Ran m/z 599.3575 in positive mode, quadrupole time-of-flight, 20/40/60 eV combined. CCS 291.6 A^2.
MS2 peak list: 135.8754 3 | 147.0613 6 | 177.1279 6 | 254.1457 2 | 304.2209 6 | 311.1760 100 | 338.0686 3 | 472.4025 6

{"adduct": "[2M+Na]+", "formula": "C17H24N2O2", "smiles": "COc1ccc(CN(C)C(=O)NCC2CC=CCC2)cc1", "name": "1-[(cyclohex-3-en-1-yl)methyl]-3-[(4-methoxyphenyl)methyl]-3-methylurea"}
